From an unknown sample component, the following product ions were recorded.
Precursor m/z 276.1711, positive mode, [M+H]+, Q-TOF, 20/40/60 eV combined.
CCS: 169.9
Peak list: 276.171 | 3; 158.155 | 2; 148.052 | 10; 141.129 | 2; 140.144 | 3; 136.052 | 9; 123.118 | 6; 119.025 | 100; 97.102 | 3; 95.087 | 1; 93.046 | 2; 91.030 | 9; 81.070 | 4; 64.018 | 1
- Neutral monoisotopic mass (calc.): 275.1634
- Formula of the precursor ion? C15H22N3O2+
- Peak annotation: 148.052 C7H6N3O+, 119.025 C6H3N2O+, 91.030 C5H3N2+
- Give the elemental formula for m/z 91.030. C5H3N2+
- How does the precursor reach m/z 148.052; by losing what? C8H16O
- What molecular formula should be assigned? C15H21N3O2
- How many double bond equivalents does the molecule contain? 7
- What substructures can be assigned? amide, nitrile
- What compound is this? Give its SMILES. CC(C)(C)C1OCCC1CNC(=O)c1c[nH]c(C#N)c1
